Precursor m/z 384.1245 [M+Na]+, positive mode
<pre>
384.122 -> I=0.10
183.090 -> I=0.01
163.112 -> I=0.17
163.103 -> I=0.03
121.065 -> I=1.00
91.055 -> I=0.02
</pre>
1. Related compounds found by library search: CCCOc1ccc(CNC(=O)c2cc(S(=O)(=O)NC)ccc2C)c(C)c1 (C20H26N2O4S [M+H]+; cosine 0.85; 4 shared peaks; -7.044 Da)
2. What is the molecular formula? C19H23NO4S
3. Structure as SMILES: CCCOc1ccc(CNC(=O)c2ccccc2S(C)(=O)=O)c(C)c1
4. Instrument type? Bruker timsTOF Pro 2
5. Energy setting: 40 eV
6. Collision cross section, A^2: 187.4
